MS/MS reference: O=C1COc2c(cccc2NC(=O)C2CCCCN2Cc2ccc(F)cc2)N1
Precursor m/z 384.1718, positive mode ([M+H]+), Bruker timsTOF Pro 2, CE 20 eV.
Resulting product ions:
84.0814 -- 63 "C5H10N+"
109.0458 -- 80 "C7H6F+"
192.1192 -- 983 "C12H15FN+"
384.1722 -- 1000 "C21H23FN3O3+"
Collision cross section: 197.3
